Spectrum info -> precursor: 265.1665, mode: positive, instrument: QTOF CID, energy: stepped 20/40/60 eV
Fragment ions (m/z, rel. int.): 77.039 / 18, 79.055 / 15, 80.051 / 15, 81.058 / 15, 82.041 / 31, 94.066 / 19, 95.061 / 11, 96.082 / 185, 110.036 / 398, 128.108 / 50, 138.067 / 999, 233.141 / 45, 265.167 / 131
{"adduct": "[M+H]+", "neutral_mass": "264.1586", "formula": "C13H20N4O2", "fragments": "138.067 C6H8N3O+, 110.036 C4H4N3O+, 96.082 C6H10N+", "smiles": "CCn1cc(NC(=O)N2CC=C(COC)CC2)cn1", "name": "N-(1-ethyl-1H-pyrazol-4-yl)-4-(methoxymethyl)-1,2,3,6-tetrahydropyridine-1-carboxamide"}
